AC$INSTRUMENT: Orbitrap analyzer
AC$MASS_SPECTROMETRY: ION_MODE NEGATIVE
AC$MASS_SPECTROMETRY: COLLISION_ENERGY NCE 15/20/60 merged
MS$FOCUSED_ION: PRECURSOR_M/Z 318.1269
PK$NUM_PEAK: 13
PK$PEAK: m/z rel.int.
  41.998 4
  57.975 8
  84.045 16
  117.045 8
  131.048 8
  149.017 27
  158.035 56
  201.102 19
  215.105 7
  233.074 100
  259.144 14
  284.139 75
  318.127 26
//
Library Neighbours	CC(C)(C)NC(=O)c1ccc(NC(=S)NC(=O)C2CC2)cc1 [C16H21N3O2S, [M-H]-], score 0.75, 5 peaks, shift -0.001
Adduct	[M-H]-
Formula	C16H21N3O2S
Precursor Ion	C16H20N3O2S-
Fragments	233.074 C12H13N2OS-, 149.017 C7H5N2S-, 117.045 C7H5N2-, 84.045 C4H6NO-, 57.975 CNS-, 41.998 CNO-
Diagnostic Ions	41.998 = cyanate
Smiles	CC(C)CC(=O)Nc1ccc(NC(=S)NC(=O)C2CC2)cc1
